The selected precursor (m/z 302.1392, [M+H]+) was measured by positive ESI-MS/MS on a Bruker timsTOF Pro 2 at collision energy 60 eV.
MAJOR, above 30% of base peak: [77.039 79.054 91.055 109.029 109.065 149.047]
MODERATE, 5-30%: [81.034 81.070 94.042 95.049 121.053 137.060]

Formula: C17H19NO4
Smiles: COc1ccc2c(c1)N(C(=O)c1occc1C(C)C)CCO2
